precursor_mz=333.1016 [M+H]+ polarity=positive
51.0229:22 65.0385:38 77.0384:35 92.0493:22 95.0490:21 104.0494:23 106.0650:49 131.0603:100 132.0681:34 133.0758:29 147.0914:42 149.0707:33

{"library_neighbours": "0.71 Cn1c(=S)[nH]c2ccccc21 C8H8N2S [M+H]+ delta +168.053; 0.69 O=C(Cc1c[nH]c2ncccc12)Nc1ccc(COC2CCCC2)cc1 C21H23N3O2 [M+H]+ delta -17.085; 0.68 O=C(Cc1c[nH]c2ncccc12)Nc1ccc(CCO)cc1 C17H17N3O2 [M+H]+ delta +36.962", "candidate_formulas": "C15H16N4O3S (0.0 ppm), C16H22Cl2O3 (-0.8 ppm), C9H22Cl2N6OS (-2.9 ppm), C13H23Cl2FO4 (-4.3 ppm), C17H17ClN2O3 (+4.7 ppm); 41 CHNOPSFCl formulas within 5 ppm", "formula": "C15H16N4O3S", "precursor_ion": "C15H17N4O3S+", "smiles": "CN1c2ccccc2N(CCNC(=O)c2ccccn2)S1(=O)=O", "instrument": "Orbitrap ID-X, MSn scans merged into one pseudo-MS2", "collision_energy": "stepped or merged NCE 20/30/40/60"}
